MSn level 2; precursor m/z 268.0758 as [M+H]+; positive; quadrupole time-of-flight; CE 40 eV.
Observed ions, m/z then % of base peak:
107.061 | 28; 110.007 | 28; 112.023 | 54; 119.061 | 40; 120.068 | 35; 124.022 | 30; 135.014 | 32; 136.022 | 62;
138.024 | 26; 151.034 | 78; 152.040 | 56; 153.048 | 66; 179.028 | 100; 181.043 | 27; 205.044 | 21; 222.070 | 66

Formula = C11H13N3O3S
Name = 2-({1,3-dimethyl-1H-thieno[2,3-c]pyrazol-5-yl}formamido)propanoic acid
Smiles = N(C(=O)c1cc2c(C)nn(C)c2s1)C(C)C(=O)O
